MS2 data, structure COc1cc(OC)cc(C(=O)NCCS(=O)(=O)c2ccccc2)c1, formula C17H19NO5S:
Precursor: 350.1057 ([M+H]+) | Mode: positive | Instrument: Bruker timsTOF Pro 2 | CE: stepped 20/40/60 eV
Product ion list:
77.039 7 C6H5+
92.026 2 C6H4O+
107.013 5
107.050 6 C7H7O+
109.065 2 C7H9O+
122.037 27 C7H6O2+
137.060 23 C8H9O2+
165.056 100 C9H9O3+
350.107 5 C17H20NO5S+
